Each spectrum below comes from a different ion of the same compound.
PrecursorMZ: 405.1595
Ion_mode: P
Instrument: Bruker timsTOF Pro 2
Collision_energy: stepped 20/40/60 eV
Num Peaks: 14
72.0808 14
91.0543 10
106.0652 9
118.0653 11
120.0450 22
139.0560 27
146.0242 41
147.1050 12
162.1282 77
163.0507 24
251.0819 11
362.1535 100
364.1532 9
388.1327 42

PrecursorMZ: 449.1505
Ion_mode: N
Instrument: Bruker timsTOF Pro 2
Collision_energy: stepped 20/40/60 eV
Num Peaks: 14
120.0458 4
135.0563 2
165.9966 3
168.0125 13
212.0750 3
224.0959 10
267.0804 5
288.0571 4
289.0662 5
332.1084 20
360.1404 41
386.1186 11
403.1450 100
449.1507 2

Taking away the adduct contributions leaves 404.1522 from 405.1595 as [M+H]+, 404.1523 from 449.1505 as [M+HCOO]-.
{"formula": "C19H24N4O4S", "fragments": "from the [M+HCOO]- precursor, 403.1450 C19H23N4O4S-, 386.1186 C19H20N3O4S-, 360.1404 C18H22N3O3S-, 332.1084 C16H18N3O3S-, 168.0125 C7H6NO2S-", "smiles": "CCN(CC)S(=O)(=O)c1ccc(CNC(=O)c2cccc(NC(N)=O)c2)cc1"}
